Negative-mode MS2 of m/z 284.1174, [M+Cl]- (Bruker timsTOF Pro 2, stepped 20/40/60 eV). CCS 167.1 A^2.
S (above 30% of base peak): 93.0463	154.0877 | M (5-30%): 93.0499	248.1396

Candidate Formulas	C13H19N3O2 (+1.1 ppm), C10H20FN3O3 (-3.5 ppm), C8H20ClN7 (+4.5 ppm), C11H24NO3P (-5.5 ppm), C12H24ClNO2 (-6.3 ppm)
Formula	C13H19N3O2
Precursor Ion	C13H19ClN3O2-
Fragments	248.1396 C13H18N3O2-; 154.0877 C8H12NO2-; 93.0463 C5H5N2-
Rdbe	6
Smiles	O=C(NCC1(O)CCCCC1)Nc1ccncc1
Name	3-[(1-hydroxycyclohexyl)methyl]-1-(pyridin-4-yl)urea
